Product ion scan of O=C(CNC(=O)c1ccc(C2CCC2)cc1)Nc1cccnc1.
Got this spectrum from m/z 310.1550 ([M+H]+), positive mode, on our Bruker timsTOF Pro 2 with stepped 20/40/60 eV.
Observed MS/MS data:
m/e                   relative abundance    ion
-----------------------------------------------------------------
77.0388               10                    C6H5+
95.0606               23                    C5H7N2+
103.0545              34                    C8H7+
107.0606              5                     C6H7N2+
131.0497              100                   C9H7O+
159.0816              100                   C11H11O+
216.1026              8                     C13H14NO2+
310.1556              14                    C18H20N3O2+
